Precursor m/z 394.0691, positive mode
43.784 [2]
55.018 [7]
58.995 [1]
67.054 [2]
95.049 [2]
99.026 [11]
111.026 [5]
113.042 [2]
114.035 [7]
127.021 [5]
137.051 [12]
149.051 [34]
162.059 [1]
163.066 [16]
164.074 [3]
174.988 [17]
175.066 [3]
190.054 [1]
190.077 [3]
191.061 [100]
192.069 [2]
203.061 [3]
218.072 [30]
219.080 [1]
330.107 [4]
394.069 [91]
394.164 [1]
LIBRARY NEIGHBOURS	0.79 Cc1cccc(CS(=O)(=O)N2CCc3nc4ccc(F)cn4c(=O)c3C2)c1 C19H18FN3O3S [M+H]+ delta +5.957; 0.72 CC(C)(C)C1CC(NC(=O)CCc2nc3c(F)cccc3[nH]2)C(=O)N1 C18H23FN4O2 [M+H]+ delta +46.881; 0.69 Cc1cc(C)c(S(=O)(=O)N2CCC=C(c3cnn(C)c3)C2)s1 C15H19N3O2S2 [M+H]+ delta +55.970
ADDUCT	[M+H]+
CANDIDATE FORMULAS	C17H16FN3O3S2 (+0.3 ppm), C9H18ClF2N7O2S2 (-0.4 ppm), C25H12FNOS (-1.4 ppm), C12H25ClNO5PS2 (+4.6 ppm); 95 CHNOPSFCl formulas within 5 ppm
FORMULA	C17H16FN3O3S2
PRECURSOR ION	C17H17FN3O3S2+
SMILES	CCc1ccc(S(=O)(=O)N2CCc3nc4ccc(F)cn4c(=O)c3C2)s1
INSTRUMENT	Orbitrap ID-X
COLLISION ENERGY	merged NCE 20/45/60
